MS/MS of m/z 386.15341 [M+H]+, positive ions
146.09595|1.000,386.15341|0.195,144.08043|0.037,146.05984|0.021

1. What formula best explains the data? C20H23N3O3S
2. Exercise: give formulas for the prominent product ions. 146.09595 C10H12N+; 144.08043 C10H10N+
3. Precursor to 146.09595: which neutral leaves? C10H12N2O3S
4. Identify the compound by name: N-(2-methyl-1,2,3,4-tetrahydroisoquinolin-4-yl)-7-sulfamoyl-2,3-dihydro-1H-indene-5-carboxamide
5. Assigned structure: CN1Cc2ccccc2C(NC(=O)c2cc3c(c(S(N)(=O)=O)c2)CCC3)C1
6. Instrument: Orbitrap ID-X
7. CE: 20% (normalized)
